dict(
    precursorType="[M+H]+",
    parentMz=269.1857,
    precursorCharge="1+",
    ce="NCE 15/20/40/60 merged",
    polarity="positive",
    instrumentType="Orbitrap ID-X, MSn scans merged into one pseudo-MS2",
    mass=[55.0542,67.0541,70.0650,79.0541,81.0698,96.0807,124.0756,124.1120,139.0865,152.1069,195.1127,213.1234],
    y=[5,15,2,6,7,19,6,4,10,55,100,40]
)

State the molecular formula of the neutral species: C14H24N2O3. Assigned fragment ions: 213.1234 C10H17N2O3+; 195.1127 C10H15N2O2+; 152.1069 C9H14NO+; 96.0807 C6H10N+; 67.0541 C5H7+. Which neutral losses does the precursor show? C4H8 (butene) to 213.1234. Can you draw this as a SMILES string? CC(C)(C)OC(=O)N1CCC2(CCCNC2=O)CC1.
